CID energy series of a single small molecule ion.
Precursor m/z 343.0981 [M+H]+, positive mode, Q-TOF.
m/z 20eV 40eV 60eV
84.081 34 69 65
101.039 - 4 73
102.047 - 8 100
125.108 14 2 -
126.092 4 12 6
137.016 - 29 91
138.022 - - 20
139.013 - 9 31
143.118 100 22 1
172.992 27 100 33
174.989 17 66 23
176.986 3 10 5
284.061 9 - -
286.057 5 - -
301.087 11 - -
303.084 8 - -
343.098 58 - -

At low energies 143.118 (C7H15N2O+) dominates the spectrum; 102.047 (C8H6+) does so at high energies.
- Note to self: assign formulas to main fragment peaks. 301.087 C14H19Cl2N2O+, 172.992 C8H7Cl2+, 143.118 C7H15N2O+, 137.016 C8H6Cl+, 126.092 C7H12NO+, 125.108 C7H13N2+, 102.047 C8H6+, 101.039 C8H5+
- Which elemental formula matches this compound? C16H20Cl2N2O2
- Resolved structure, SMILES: CC(=O)NC1CCCN(C(=O)C(C)c2c(Cl)cccc2Cl)C1
